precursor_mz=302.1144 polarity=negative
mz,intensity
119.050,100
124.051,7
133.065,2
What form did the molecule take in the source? [M-H]-. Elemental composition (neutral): C15H17N3O4. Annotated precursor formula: C15H16N3O4-. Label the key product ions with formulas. 124.051 C5H6N3O-; 119.050 C8H7O-. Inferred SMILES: CC(NC(=O)c1cn(C)cn1)c1ccc(OCC(=O)O)cc1. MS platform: Bruker timsTOF Pro 2. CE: 40 eV. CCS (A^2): 191.9.
